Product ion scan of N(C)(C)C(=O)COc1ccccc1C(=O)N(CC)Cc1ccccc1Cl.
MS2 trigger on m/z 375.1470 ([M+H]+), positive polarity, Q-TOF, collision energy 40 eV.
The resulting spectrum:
86.060=0.960;125.015=0.264;135.044=0.530;150.092=0.063;178.087=1.000;205.098=0.025;206.081=0.577
